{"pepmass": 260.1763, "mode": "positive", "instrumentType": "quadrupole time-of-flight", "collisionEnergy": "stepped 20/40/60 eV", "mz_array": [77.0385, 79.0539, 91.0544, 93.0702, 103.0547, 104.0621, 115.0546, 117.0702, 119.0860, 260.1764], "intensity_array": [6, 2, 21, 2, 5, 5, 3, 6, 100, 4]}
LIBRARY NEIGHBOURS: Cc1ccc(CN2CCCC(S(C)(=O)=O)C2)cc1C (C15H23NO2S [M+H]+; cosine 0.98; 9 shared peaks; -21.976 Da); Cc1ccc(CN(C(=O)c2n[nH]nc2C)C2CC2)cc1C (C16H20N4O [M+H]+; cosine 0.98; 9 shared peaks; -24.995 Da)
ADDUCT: [M+H]+
NEUTRAL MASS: 259.1685
CANDIDATE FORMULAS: C15H21N3O (+2.2 ppm), C12H22FN3O2 (-2.2 ppm), C13H26NO2P (-4.2 ppm), C14H26ClNO (-4.9 ppm), C8H18FN9 (+8.1 ppm); 6 CHNOPSFCl formulas within 10 ppm
FORMULA: C15H21N3O
RDBE: 7
SMILES: CCCCc1nnc(NCc2c(C)cccc2C)o1
